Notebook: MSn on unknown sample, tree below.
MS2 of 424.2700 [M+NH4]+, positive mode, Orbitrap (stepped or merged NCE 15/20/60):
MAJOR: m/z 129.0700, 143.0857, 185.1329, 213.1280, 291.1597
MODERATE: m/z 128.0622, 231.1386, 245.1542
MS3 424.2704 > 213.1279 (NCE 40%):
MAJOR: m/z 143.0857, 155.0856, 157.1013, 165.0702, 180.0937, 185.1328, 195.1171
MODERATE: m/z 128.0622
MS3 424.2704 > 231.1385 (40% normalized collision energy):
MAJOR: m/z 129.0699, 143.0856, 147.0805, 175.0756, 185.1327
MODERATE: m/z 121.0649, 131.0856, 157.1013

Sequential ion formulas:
C23H38NO6+ -(C8H21NO5)-> C15H17O+
C23H38NO6+ -(C8H19NO4)-> C15H19O2+
- MolecularFormula: C23H34O6
- Canonical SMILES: C=C1C(=O)OC2CC(C)=C(C(C)CCCOC(C)=O)C(OC(=O)CC(C)CC)C12
